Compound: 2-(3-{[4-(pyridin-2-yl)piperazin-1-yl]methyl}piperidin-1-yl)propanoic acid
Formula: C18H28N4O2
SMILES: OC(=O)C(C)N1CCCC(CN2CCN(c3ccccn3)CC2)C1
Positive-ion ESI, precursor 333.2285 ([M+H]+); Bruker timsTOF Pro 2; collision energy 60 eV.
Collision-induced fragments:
mz,intensity
121.076,100
147.092,47
88.076,44
78.034,34
116.071,32
119.060,13
82.065,10
94.065,9
132.068,7
170.117,7
124.113,5
95.061,5
145.076,4
97.089,3
133.076,3
80.050,3
107.060,3
149.107,3
